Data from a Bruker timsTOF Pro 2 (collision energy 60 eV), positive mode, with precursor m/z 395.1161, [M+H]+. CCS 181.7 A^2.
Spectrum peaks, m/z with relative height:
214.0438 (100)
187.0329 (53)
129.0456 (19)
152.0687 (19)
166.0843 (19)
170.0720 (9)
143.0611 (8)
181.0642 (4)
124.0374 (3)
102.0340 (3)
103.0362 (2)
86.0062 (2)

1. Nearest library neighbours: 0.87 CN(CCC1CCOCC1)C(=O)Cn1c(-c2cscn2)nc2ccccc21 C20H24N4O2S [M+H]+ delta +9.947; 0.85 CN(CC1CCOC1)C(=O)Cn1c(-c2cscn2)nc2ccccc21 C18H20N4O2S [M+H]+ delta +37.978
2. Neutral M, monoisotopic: 394.1075
3. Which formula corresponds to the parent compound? C18H17F3N4OS
4. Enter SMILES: O=C(Cn1c(-c2cscn2)nc2ccccc21)N1CCCC(C(F)(F)F)C1
5. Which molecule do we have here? 2-[2-(1,3-thiazol-4-yl)-1H-1,3-benzodiazol-1-yl]-1-[3-(trifluoromethyl)piperidin-1-yl]ethan-1-one
